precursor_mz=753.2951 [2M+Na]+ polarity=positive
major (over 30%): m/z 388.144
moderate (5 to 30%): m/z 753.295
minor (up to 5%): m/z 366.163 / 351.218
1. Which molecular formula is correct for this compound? C21H20FN3O2
2. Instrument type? Bruker timsTOF Pro 2
3. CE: 20 eV
4. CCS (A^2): 266.7
